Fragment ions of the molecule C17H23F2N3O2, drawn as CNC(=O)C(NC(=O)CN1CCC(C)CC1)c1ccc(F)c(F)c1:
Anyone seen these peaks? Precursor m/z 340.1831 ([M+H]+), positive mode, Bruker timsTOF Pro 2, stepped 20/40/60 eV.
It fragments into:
DOMINANT: 112.1125 340.1839
INTERMEDIATE: 70.0658 281.1467
CCS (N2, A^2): 187.1
